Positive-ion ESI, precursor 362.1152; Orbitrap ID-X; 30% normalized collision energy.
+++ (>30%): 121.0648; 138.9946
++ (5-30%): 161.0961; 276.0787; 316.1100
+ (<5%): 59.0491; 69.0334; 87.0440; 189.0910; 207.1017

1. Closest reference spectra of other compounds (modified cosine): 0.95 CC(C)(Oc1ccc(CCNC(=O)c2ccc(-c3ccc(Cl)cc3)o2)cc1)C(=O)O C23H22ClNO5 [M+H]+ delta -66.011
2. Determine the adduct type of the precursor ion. [M+H]+
3. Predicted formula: C19H20ClNO4
4. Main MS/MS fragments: 316.1100 C18H19ClNO2+, 276.0787 C15H15ClNO2+, 161.0961 C11H13O+, 138.9946 C7H4ClO+, 121.0648 C8H9O+
5. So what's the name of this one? bezafibrate
6. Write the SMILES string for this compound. CC(C)(Oc1ccc(CCNC(=O)c2ccc(Cl)cc2)cc1)C(=O)O
